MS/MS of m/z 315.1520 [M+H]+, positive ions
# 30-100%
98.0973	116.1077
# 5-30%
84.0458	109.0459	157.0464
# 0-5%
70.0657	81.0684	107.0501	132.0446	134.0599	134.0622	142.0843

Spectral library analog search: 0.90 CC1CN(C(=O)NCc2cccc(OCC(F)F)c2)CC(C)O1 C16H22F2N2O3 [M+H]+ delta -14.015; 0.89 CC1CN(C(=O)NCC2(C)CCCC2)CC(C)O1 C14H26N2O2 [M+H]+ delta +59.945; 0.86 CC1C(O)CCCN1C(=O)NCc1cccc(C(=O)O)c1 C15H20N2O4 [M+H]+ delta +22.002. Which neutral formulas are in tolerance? C15H20F2N2O3 (+1.7 ppm), C15H20F6 (-7.0 ppm), C15H23ClF4 (+7.3 ppm); 39 CHNOPSFCl formulas within 10 ppm. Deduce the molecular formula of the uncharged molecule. C15H20F2N2O3. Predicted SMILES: CC1CN(C(=O)NCc2cccc(OC(F)F)c2)CC(C)O1. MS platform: Bruker timsTOF Pro 2. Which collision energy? 40 eV. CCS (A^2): 172.4.
